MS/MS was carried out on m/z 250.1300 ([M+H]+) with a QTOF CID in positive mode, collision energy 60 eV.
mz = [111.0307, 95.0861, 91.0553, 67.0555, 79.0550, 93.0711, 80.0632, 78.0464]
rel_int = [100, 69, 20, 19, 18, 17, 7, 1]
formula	C11H15N5O2
fragments	111.0307 C3H3N4O+, 95.0861 C7H11+, 91.0553 C7H7+, 79.0550 C6H7+, 67.0555 C5H7+
name	4-[2-(cyclohex-1-en-1-yl)acetamido]-1H-1,2,3-triazole-5-carboxamide
smiles	c1(C(N)=O)[nH]nnc1NC(=O)CC1=CCCCC1
